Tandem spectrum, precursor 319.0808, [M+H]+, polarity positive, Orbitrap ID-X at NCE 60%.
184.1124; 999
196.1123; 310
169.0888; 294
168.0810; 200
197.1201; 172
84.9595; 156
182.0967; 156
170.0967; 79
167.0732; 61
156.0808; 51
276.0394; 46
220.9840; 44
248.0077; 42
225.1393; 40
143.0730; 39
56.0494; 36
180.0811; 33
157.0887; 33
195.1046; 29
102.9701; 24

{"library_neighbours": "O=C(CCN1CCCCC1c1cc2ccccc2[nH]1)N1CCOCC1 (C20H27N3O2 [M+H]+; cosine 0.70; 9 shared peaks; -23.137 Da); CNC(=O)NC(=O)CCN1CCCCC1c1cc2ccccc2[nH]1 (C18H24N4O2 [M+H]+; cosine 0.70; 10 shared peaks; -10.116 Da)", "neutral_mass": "318.0732", "formula": "C16H19BrN2", "smiles": "CCN1CCn2c3c(c4cc(Br)ccc42)CCCC31", "name": "Antidepressant agent 1"}
